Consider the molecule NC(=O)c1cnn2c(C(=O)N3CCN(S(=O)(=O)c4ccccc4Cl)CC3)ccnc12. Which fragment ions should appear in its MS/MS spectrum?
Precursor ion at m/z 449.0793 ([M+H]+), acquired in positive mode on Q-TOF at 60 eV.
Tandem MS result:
m/z:
145.0275,159.0439,118.0166,111.0002,229.0960,147.0453,173.0492,256.0835,174.0605,91.0056,187.0618,148.0557,120.0322
INTENSITY:
100,38,36,9,7,7,7,6,6,5,5,5,4
